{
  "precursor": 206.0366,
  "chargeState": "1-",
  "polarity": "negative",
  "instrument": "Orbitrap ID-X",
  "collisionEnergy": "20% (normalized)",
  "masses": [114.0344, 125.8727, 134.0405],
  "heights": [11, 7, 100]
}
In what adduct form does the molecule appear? [M-H]-. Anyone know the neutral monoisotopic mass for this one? 207.0444. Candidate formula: C9H6FN3O2. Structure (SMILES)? O=C(O)c1cn(-c2ccc(F)cc2)nn1.
